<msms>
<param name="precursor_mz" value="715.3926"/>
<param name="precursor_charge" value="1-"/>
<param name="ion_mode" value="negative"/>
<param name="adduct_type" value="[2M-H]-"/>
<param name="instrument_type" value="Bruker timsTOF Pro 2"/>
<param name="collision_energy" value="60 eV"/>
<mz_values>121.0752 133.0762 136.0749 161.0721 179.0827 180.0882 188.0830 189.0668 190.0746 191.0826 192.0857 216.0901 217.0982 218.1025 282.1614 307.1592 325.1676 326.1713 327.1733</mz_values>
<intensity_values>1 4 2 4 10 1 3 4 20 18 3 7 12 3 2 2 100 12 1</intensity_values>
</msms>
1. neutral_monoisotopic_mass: 358.2005
2. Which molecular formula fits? C19H26N4O3
3. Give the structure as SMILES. COC1CC(c2nc(C)c(C)[nH]2)N(C(=O)c2cc(O)nc(C(C)C)c2)C1
